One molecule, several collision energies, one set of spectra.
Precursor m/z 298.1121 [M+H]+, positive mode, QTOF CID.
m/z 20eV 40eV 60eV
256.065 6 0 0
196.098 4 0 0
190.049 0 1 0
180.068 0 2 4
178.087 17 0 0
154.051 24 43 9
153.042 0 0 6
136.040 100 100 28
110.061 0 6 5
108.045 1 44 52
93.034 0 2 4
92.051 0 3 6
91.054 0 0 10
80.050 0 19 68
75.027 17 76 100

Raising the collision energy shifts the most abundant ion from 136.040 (C7H6NO2+) to 75.027 (C3H7S+).
fragments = 178.087 C10H12NO2+, 154.051 C7H8NO3+, 136.040 C7H6NO2+, 108.045 C6H6NO+, 75.027 C3H7S+
formula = C14H19NO4S
smiles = C(C)(C)Oc1ccc(C(=O)O)cc1NC(=O)C(C)SC
